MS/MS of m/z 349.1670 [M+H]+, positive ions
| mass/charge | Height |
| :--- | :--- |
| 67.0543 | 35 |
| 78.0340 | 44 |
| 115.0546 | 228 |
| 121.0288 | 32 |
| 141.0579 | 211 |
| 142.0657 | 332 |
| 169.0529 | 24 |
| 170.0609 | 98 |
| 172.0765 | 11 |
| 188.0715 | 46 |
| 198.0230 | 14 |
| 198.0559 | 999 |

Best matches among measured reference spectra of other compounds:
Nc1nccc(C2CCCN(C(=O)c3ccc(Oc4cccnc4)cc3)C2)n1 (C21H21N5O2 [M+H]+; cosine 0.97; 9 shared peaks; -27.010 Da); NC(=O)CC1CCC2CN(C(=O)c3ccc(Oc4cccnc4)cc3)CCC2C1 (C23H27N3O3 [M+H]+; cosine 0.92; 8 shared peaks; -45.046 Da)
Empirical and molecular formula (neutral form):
C20H20N4O2
Interpreted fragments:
198.0559 C12H8NO2+; 188.0715 C11H10NO2+; 170.0609 C11H8NO+; 142.0657 C10H8N+; 141.0579 C10H7N+
What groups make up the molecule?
amide; benzene ring; pyridine; pyrazole
SMILES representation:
O=C(NC1CC(Cn2cccn2)C1)c1ccc(Oc2cccnc2)cc1
Which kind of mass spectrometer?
Orbitrap ID-X
Collision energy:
NCE 60
